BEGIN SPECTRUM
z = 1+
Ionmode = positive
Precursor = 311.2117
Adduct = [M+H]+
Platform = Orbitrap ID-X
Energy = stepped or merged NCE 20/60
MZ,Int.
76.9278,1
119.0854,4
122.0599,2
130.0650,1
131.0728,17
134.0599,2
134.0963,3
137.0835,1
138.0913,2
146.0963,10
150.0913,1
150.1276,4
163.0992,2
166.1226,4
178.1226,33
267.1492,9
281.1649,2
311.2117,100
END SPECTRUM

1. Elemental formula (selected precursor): C20H27N2O+
2. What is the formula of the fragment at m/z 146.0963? C10H12N+
3. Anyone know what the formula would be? C20H26N2O
4. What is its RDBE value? 9
5. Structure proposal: CCN(CC)c1ccc(C=Nc2c(C)cc(C)cc2C)c(O)c1
